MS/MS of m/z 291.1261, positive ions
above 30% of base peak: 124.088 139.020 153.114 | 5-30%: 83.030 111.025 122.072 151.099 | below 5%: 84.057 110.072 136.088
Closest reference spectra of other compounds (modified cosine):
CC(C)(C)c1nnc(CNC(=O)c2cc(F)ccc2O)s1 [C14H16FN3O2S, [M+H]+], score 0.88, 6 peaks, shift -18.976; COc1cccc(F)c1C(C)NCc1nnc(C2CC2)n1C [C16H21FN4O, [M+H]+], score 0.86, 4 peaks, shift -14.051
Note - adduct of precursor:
[M+H]+
Empirical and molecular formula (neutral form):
C14H15FN4O2
Annotated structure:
Cc1nc(C2CCN(C(=O)c3ccc(F)cc3O)C2)n[nH]1
MS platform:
Bruker timsTOF Pro 2
Energy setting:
40 eV
CCS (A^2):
165.2
